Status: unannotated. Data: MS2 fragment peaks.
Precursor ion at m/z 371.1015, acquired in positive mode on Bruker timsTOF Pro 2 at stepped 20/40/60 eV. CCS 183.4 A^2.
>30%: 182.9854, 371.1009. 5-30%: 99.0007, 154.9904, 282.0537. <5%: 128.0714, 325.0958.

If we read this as [M+H]+, the neutral should be 371.1015 - 1.0073 = 370.0942 Da.
Of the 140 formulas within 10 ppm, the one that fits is C16H19ClN2O6 (+2.9 ppm, RDBE 8).
Fragment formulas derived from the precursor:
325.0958 C15H18ClN2O4+, loss of formic acid (or H2O + CO) (CH2O2)
282.0537 C13H13ClNO4+, loss of C3H7NO2
182.9854 C8H4ClO3+, loss of C8H16N2O3
154.9904 C7H4ClO2+, loss of C9H16N2O4
128.0714 C6H10NO2+, loss of C10H10ClNO4
99.0007 C5H4Cl+, loss of C11H16N2O6
Fragment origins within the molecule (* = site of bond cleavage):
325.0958 *CN(C)CC1CN(C(=O)c2cc(Cl)c3c(c2)OCO3)CCO1
282.0537 *CC1CN(C(=O)c2cc(Cl)c3c(c2)OCO3)CCO1
182.9854 *C(=O)c1cc(Cl)c2c(c1)OCO2
154.9904 *c1cc(Cl)c2c(c1)OCO2
Identification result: 2-({[4-(7-chloro-1,3-dioxaindane-5-carbonyl)morpholin-2-yl]methyl}(methyl)amino)acetic acid (C16H19ClN2O6) with SMILES CN(CC(=O)O)CC1CN(C(=O)c2cc(Cl)c3c(c2)OCO3)CCO1.
